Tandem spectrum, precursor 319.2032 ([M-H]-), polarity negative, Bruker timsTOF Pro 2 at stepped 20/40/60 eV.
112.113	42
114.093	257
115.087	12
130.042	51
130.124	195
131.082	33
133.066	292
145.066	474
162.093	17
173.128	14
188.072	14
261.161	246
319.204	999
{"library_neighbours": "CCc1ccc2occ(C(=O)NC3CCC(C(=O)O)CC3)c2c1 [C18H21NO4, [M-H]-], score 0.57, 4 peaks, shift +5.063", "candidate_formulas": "C18H28N2O3 (+1.5 ppm), C16H25FN6 (-6.2 ppm), C18H28F4 (-7.0 ppm), C16H27F3N2O (+9.1 ppm); 16 CHNOPSFCl formulas within 10 ppm", "formula": "C18H28N2O3", "name": "1-[(3,4-dihydro-2H-1-benzopyran-4-yl)methyl]-3-(2-hydroxy-2-methylpropyl)-3-(propan-2-yl)urea", "smiles": "CC(C)N(CC(C)(C)O)C(=O)NCC1CCOc2ccccc21"}
